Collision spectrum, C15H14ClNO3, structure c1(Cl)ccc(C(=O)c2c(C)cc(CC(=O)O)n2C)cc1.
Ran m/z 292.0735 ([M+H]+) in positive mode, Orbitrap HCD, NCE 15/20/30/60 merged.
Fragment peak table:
strong (>30%): 138.994
medium (5-30%): 108.080 129.010 139.006 292.073
weak (<5%): 93.034 111.000 111.044 136.075
